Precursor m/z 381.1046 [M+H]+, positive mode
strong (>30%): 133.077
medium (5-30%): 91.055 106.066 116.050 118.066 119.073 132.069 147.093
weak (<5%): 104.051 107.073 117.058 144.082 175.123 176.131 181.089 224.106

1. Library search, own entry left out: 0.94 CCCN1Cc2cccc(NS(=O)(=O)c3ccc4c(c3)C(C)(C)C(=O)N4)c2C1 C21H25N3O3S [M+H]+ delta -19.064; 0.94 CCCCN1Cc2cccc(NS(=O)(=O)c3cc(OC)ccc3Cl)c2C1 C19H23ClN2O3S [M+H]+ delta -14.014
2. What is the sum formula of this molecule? C18H21ClN2O3S
3. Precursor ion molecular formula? C18H22ClN2O3S+
4. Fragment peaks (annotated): 133.077 C8H9N2+; 132.069 C8H8N2+; 119.073 C8H9N+; 118.066 C8H8N+; 106.066 C7H8N+
5. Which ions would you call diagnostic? 91.055 = benzyl/tropylium
6. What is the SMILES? CCCN1Cc2cccc(NS(=O)(=O)c3cc(OC)ccc3Cl)c2C1
7. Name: 2-chloro-5-methoxy-N-(2-propyl-2,3-dihydro-1H-isoindol-4-yl)benzene-1-sulfonamide
8. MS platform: Bruker timsTOF Pro 2
9. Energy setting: 60 eV
10. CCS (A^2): 187.8
